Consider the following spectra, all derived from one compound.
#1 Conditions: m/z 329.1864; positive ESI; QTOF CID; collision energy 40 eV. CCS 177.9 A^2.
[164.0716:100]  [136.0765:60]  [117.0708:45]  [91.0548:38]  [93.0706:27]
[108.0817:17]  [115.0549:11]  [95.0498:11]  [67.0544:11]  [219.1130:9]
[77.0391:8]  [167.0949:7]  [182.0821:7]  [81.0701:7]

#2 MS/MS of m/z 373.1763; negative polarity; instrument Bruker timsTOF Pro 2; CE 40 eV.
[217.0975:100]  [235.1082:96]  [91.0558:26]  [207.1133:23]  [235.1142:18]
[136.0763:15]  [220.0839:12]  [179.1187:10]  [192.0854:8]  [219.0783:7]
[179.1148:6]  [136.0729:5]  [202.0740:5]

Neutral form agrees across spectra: 328.1791 from 329.1864 as [M+H]+, 328.1781 from 373.1763 as [M+HCOO]-.
1. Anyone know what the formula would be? C19H24N2O3
2. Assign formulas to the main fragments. from the [M+H]+ precursor, 164.0716 C9H10NO2+, 136.0765 C8H10NO+, 117.0708 C9H9+, 93.0706 C7H9+, 91.0548 C7H7+
3. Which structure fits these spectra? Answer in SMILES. CC(C)c1cc(C(=O)N(C)CC(O)Cc2ccccc2)cc(O)n1
